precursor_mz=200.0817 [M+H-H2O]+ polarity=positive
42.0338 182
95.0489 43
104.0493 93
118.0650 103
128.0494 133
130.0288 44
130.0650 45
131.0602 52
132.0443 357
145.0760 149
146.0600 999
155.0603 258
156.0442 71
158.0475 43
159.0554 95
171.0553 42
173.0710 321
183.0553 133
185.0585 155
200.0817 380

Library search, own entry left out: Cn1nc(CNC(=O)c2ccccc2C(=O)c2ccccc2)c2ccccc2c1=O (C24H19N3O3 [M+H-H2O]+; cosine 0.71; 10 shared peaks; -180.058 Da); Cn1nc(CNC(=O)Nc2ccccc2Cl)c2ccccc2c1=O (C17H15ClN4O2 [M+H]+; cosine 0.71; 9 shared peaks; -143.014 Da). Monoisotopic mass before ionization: 217.0851. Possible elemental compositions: C11H11N3O2 (-0.6 ppm), C8H15ClF3N (+2.2 ppm), C6H12ClN7 (+3.3 ppm), C6H14F3N3S (-4.9 ppm). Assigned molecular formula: C11H11N3O2. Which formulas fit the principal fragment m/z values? 185.0585 C10H7N3O+; 183.0553 C11H7N2O+; 171.0553 C10H7N2O+; 155.0603 C10H7N2+. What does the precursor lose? CH3 (a methyl radical) to 185.0585, H3N (ammonia) to 183.0553. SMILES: Cn1cc(Nc2ccccc2)c(C(=O)O)n1. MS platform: Orbitrap ID-X. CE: NCE 45%.
